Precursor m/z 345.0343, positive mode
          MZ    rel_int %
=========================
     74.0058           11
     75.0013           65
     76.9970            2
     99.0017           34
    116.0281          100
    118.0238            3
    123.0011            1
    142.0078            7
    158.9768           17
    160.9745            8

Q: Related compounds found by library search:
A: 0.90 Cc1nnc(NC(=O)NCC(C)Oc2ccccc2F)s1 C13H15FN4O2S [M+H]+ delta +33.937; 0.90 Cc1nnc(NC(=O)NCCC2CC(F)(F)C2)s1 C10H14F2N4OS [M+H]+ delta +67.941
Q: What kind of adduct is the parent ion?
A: [M+H]+
Q: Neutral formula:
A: C13H14Cl2N4OS
Q: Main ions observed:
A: 142.0078 C4H4N3OS+; 116.0281 C3H6N3S+; 99.0017 C3H3N2S+
Q: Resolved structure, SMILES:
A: Cc1nnc(NC(=O)NC(C)(C)c2ccc(Cl)c(Cl)c2)s1
Q: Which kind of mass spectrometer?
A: Bruker timsTOF Pro 2
Q: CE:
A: 60 eV
Q: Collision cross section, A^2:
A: 179.3
